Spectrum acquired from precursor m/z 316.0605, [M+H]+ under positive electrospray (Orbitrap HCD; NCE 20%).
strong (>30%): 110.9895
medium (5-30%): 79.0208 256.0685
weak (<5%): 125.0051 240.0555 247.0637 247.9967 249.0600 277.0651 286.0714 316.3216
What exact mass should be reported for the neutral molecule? 315.0541. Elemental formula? C14H12F3NO2S. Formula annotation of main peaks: 110.9895 C5H3OS+. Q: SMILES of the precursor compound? c1(NC(=O)c2cccs2)cc(C(F)(F)F)ccc1OCC.
